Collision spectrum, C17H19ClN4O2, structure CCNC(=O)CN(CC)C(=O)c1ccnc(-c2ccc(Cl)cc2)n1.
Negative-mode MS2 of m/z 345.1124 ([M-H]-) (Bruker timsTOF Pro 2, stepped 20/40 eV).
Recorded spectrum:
- Dominant, >30%: 126.043
- Intermediate, 5-30%: 153.047 155.081 [C7H11N2O2-] 155.088 182.068
Ion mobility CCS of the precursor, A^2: 194.8
